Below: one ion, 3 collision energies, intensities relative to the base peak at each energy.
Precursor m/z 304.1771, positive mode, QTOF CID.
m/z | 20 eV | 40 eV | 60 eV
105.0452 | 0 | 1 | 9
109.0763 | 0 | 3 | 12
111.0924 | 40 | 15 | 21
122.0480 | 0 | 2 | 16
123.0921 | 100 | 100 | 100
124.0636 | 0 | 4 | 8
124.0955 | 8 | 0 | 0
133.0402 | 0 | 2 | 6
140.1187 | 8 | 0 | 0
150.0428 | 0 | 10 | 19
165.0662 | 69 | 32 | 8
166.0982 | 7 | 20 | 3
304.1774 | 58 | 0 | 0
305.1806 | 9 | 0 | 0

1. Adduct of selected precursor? [M+H]+
2. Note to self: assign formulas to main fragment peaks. 166.0982 C8H12N3O+; 165.0662 C8H9N2O2+; 123.0921 C7H11N2+; 111.0924 C6H11N2+; 109.0763 C6H9N2+
3. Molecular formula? C15H21N5O2
4. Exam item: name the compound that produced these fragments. 1-(6-methoxy-2-methylpyridin-3-yl)-3-[(1,3,5-trimethyl-1H-pyrazol-4-yl)methyl]urea
5. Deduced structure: COc1ccc(NC(=O)NCc2c(C)nn(C)c2C)c(C)n1
